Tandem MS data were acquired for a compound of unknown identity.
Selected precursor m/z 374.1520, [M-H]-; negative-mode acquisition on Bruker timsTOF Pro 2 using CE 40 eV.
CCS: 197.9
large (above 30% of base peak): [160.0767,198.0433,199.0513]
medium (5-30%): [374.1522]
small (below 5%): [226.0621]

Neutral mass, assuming [M-H]-: 374.1520 + 1.0073 = 375.1593 Da.
Candidate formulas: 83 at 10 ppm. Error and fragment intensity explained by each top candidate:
C16H27Cl2N5O 0.0 ppm, 100%
C19H22FN3O4 -0.4 ppm, 100%
C22H21N3O3 +2.6 ppm, 100%
Tied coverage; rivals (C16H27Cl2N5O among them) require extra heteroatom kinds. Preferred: C22H21N3O3, +2.6 ppm, RDBE 14.
Interpreting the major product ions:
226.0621 C12H8N3O2-, loss of C10H12O
199.0513 C11H7N2O2-, loss of C11H13NO
198.0433 C11H6N2O2-, loss of C11H14NO
160.0767 C10H10NO-, loss of C12H10N2O2
Substructure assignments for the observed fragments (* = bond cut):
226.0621 *CN(*)Cc1nc2c(oc3ccccc32)c(=O)[nH]1
199.0513 *Cc1nc2c(oc3ccccc32)c(=O)[nH]1
198.0433 *Cc1nc2c(oc3ccccc32)c(=O)[nH]1
160.0767 *Oc1ccc(C2CCCN2*)cc1
Pretty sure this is COc1ccc(C2CCCN2Cc2nc3c(oc4ccccc43)c(=O)[nH]2)cc1 - formula checks out as C22H21N3O3.
Note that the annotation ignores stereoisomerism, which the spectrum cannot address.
